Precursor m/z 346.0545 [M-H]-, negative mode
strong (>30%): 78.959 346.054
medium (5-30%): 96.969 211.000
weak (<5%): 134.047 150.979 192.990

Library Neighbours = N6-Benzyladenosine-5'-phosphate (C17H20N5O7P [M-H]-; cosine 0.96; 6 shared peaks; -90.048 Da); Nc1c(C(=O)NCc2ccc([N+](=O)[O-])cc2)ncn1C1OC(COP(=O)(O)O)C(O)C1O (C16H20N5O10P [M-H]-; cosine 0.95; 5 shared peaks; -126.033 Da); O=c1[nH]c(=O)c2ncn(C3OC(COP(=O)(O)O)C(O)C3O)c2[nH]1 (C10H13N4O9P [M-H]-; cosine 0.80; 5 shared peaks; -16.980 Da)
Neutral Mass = 347.0631
Candidate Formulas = C12H15ClFN5O2S (-0.4 ppm), C12H9N7O6 (+1.0 ppm), C15H16F3NOS2 (-2.2 ppm), C10H14N5O7P (-3.8 ppm), C13H10FN7O2S (+4.9 ppm); 51 CHNOPSFCl formulas within 5 ppm
Formula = C10H14N5O7P
Precursor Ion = C10H13N5O7P-
Rdbe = 7
Class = Purine ribonucleotides
Np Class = Carbohydrates / Nucleosides / Purine nucleos(t)ides
Smiles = Nc1ncnc2c1ncn2C1OC(COP(=O)(O)O)C(O)C1O
Name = 5'-adenylic acid
Reported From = Homo sapiens, Caenorhabditis elegans, Phaseolus vulgaris, among others
Instrument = Orbitrap ID-X
Collision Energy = 20% (normalized)
